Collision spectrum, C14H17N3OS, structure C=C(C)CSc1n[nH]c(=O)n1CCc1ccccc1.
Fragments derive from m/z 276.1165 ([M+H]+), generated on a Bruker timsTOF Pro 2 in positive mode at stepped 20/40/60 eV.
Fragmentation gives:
77.039; I=23 / 79.054; I=18 / 103.054; I=16 / 105.070; I=100 / 172.054; I=5 / 276.117; I=23
CCS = 158.0
